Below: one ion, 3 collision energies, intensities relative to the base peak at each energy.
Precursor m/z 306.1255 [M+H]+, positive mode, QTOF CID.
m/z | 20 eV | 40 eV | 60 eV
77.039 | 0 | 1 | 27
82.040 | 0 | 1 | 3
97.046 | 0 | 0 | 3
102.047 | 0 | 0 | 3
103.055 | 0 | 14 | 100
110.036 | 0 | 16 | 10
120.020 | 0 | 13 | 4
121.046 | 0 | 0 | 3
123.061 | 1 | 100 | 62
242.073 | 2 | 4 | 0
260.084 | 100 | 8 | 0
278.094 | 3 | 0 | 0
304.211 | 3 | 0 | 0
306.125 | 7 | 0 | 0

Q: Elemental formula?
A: C15H16FN3O3
Q: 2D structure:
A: CCOC(=O)c1cc(NC(=O)C(C)c2cccc(F)c2)[nH]n1
